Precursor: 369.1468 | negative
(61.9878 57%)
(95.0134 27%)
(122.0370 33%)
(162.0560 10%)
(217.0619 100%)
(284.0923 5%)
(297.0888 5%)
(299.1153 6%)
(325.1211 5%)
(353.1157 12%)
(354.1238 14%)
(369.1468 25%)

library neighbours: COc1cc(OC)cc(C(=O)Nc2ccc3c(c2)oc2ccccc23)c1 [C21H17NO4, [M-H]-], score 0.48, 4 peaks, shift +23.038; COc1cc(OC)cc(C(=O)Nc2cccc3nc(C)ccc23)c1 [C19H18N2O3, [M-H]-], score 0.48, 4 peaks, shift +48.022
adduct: [M-H]-
formula: C20H22N2O5
fragments: 354.1238 C19H18N2O5-; 217.0619 C11H9N2O3-; 122.0370 C7H6O2-
neutral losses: CH3 (a methyl radical) to 354.1238
groups: amide; lactam; methoxy; benzene ring
smiles: C1(=O)CCCN1c1ccc(NC(=O)c2cc(OC)cc(OC)c2)cc1OC
instrument: Orbitrap ID-X
collision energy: NCE 45%
